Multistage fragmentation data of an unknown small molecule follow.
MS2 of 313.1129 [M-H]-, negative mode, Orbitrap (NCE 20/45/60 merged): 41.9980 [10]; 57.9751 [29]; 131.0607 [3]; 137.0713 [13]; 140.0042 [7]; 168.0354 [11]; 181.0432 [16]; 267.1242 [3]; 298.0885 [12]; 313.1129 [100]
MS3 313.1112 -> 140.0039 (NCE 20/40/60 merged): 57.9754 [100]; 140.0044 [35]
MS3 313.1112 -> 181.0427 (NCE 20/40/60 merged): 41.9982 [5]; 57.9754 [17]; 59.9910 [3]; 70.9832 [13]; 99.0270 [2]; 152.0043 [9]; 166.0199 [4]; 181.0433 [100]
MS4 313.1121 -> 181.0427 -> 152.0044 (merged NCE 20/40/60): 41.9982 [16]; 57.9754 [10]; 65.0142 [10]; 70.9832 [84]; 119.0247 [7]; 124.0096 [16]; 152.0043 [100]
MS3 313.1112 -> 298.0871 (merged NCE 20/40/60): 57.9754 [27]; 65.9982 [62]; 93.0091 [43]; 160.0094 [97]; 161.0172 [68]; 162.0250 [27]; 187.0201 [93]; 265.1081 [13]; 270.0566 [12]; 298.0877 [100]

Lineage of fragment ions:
C16H17N4OS- -(C8H8N2)-> C8H9N2OS- -(C2H5)-> C6H4N2OS-
C16H17N4OS- -(CH3)-> C15H14N4OS-
1. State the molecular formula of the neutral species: C16H18N4OS
2. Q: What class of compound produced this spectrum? Benzimidazoles
3. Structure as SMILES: c1c(CCC)[nH]c(SCc2nc3ccccc3n2C)nc1=O
